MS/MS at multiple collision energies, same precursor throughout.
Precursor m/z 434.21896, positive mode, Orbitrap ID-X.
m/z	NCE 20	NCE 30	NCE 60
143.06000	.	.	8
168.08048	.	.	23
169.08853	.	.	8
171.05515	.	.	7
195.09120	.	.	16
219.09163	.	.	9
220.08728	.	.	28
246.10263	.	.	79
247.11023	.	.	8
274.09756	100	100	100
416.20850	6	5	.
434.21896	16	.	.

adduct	[M+H]+
formula	C24H27N5O3
smiles	O=C(CCCCCCNC(=O)c1cnc(N(c2ccccc2)c2ccccc2)nc1)NO
